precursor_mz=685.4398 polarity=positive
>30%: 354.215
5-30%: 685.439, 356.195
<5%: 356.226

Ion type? [2M+Na]+
Chemical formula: C19H29N3O2
Instrument: Bruker timsTOF Pro 2
Which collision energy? 20 eV
CCS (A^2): 262.7
